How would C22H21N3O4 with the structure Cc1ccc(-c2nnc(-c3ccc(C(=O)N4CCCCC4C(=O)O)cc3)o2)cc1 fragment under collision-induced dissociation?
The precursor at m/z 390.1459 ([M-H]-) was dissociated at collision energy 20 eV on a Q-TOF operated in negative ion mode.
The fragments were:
mz,intensity
235.0881,999
253.0983,33
318.1620,402
344.1407,24
346.1563,54
390.1468,768
